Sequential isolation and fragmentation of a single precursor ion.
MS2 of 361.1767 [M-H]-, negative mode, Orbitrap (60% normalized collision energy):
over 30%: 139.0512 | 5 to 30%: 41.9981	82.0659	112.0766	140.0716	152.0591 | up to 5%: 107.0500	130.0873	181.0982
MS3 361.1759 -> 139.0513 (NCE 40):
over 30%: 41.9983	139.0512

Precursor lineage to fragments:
C19H25N2O5- -(C13H18O3)-> C6H7N2O2-
1. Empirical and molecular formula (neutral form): C19H26N2O5
2. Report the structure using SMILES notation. CC(C)CC(NC(=O)C1CCCN1C(=O)OCc1ccccc1)C(=O)O
3. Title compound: Prolylleucine
